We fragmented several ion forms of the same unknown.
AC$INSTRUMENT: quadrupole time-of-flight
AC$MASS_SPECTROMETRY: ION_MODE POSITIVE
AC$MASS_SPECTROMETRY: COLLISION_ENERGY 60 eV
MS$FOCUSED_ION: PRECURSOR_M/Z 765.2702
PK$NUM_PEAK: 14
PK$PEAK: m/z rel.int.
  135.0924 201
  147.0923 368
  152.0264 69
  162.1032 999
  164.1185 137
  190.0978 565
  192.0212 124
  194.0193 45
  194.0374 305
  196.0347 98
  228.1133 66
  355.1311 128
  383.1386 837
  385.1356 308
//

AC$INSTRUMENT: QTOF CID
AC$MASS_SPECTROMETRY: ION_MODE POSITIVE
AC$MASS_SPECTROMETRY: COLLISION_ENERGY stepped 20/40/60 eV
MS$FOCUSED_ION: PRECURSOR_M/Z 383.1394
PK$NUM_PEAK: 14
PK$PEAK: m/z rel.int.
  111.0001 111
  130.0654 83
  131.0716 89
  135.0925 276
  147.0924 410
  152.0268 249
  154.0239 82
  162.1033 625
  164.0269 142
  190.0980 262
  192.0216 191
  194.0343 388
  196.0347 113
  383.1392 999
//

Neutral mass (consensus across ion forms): 382.1315 from 765.2702 as [2M+H]+, 382.1321 from 383.1394 as [M+H]+
Question: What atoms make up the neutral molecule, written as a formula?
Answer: C19H19ClN6O
Question: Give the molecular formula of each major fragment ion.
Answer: from the [2M+H]+ precursor, 383.1386 C19H20ClN6O+; 190.0978 C10H12N3O+; 162.1032 C9H12N3+; 147.0923 C9H11N2+; 135.0924 C8H11N2+
Question: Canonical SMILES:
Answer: Cc1c(C(=O)N2CCc3c(ncn3C3CC3)C2)nnn1-c1cccc(Cl)c1
